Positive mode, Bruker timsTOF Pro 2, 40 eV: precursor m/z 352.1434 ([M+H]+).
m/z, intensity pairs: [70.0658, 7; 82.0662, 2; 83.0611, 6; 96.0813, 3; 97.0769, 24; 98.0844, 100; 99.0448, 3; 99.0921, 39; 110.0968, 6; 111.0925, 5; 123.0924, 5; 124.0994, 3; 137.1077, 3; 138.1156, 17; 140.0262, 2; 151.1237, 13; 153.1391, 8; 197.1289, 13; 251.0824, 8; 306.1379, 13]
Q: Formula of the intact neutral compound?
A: C17H22ClN3O3
Q: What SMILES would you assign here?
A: C1(C(C(=O)O)N2CCN(CC(=O)Nc3ccccc3Cl)CC2)CC1
